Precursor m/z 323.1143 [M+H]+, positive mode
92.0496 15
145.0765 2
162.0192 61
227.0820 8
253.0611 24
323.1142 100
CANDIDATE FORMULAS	C14H23FO3S2 (-0.7 ppm), C17H14N4O3 (+1.3 ppm), C9H19ClN8OS (-6.5 ppm), C12H22F4OS2 (+6.8 ppm); 63 CHNOPSFCl formulas within 10 ppm
FORMULA	C17H14N4O3
PRECURSOR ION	C17H15N4O3+
FRAGMENTS	253.0611 C14H9N2O3+; 162.0192 C8H4NO3+; 92.0496 C6H6N+
RDBE	13
SMILES	C(CC#N)N(Cc1cccnc1)C(=O)c1ncoc1-c1ccco1
NAME	N-(2-cyanoethyl)-5-(furan-2-yl)-N-[(pyridin-3-yl)methyl]-1,3-oxazole-4-carboxamide
INSTRUMENT	Bruker timsTOF Pro 2
COLLISION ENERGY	20 eV
CCS	175.5
